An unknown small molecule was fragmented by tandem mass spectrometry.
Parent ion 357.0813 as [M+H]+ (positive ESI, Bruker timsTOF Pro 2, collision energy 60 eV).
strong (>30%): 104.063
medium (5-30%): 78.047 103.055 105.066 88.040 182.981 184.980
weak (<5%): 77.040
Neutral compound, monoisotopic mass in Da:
356.0736
Can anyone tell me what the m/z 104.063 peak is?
C8H8+
Formula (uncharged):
C15H21BrN2O3
Anyone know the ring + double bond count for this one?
6
Can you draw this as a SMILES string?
CC(NC(=O)CN(CC(=O)O)C(C)C)c1ccc(Br)cc1
Name:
2-[({[1-(4-bromophenyl)ethyl]carbamoyl}methyl)(propan-2-yl)amino]acetic acid
